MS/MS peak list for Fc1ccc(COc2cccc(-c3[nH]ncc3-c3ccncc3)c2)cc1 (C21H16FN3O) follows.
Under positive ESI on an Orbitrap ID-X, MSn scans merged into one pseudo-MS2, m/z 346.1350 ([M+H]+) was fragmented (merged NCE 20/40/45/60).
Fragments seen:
109.0448, Intensität 12
150.0464, Intensität 8
152.0620, Intensität 35
154.0651, Intensität 8
179.0731, Intensität 8
180.0808, Intensität 42
207.0793, Intensität 7
208.0871, Intensität 100
209.0950, Intensität 37
236.0822, Intensität 42
237.0900, Intensität 96
346.1346, Intensität 73
